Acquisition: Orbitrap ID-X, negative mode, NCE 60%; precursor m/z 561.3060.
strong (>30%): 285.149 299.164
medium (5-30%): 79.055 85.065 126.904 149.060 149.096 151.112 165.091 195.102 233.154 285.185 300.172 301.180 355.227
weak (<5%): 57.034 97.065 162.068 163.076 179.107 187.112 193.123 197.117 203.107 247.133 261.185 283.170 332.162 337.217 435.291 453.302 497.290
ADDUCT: [M+HCOO]-
FORMULA: C30H44O7
SMILES: OC1CC2C(C)(C)C(=O)CCC2(C)C2=C1C1(C)C(O)CC(C(C)CC(=O)CC(C)C(=O)O)C1(C)CC2=O
NAME: Ganoderic acid A
REPORTED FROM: Ganoderma lucidum, Ganoderma sinense
